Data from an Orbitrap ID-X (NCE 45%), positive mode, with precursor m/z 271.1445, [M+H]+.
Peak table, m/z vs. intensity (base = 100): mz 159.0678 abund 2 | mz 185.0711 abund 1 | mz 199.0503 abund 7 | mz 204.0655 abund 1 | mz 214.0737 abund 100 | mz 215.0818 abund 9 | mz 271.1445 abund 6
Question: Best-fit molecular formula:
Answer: C16H18N2O2
Question: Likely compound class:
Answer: Quinolines and derivatives / Pyrroloquinolines
Question: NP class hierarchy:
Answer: Alkaloids; Anthranilic acid alkaloids; Acridone alkaloids
Question: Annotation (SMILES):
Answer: CCC(C)C1NC(=O)c2c1n(C)c1ccccc1c2=O
Question: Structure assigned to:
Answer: Quinolactacin A
